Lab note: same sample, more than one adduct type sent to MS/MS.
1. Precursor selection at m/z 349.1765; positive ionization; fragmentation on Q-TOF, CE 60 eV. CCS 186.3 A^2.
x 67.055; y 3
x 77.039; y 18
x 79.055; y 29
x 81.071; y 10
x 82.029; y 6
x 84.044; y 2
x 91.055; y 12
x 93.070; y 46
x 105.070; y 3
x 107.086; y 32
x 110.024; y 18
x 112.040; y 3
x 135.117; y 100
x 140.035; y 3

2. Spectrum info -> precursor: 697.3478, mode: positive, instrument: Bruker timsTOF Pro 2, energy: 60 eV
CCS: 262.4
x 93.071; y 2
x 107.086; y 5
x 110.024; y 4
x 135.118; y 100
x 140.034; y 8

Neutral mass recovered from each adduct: 348.1692 from 349.1765 as [M+H]+; 348.1703 from 697.3478 as [2M+H]+.
Which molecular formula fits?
C18H24N2O5
What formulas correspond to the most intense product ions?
from the [2M+H]+ precursor, 140.034 C6H6NO3+; 135.118 C10H15+; 110.024 C5H4NO2+; 107.086 C8H11+
Structure, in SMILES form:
COC(=O)c1ncoc1COCC(=O)NC12CC3CC(CC(C3)C1)C2
